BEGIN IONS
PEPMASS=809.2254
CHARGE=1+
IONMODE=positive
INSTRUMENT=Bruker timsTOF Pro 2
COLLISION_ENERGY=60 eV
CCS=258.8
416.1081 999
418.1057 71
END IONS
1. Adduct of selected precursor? [2M+Na]+
2. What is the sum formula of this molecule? C18H23N3O3S2
3. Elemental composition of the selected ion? C36H46N6NaO6S4+
